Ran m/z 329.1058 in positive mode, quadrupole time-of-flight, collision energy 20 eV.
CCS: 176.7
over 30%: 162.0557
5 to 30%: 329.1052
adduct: [M+H]+
formula: C18H17ClN2O2
fragments: 162.0557 C9H8NO2+
smiles: CC1Cc2cc(Cl)ccc2N1C(=O)c1cccn(C2CC2)c1=O
